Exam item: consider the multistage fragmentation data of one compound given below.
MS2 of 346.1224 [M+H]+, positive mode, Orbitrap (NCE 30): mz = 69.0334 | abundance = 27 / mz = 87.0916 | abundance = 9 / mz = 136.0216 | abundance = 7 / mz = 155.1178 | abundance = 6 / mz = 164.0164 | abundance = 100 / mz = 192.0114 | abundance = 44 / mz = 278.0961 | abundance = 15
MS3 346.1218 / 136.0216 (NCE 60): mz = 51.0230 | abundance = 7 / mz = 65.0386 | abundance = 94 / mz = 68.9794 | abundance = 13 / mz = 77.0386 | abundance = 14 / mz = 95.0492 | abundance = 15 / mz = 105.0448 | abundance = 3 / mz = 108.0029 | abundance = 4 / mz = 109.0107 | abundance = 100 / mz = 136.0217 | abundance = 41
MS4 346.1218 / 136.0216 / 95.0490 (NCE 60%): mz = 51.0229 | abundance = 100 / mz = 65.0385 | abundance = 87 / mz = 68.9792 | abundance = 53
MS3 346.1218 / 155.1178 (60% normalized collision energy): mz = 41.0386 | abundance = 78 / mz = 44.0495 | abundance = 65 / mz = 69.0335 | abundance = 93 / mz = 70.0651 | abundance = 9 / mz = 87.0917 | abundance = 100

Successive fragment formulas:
C17H20N3O3S+, minus C10H14N2O3 gives C7H6NS+
C17H20N3O3S+, minus C9H5NO2S gives C8H15N2O+
Which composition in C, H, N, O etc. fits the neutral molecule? C17H19N3O3S. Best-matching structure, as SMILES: O=C(Cn1c(=O)sc2ccccc21)N1CCN(C(=O)C2CC2)CC1.
